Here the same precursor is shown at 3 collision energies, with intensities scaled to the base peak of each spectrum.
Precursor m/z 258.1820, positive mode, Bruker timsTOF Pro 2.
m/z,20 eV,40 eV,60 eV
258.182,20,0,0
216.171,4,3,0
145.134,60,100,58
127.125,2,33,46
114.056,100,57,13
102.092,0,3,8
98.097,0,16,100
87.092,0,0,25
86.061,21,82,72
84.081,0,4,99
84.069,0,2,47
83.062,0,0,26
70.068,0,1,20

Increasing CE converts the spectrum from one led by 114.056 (C5H8NO2+) to one led by 98.097 (C6H12N+).
What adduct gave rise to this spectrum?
[M+H]+
Deduce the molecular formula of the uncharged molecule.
C12H23N3O3
Proposed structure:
CC(=O)N(C)CC(=O)N1CCN(CC(C)O)CC1
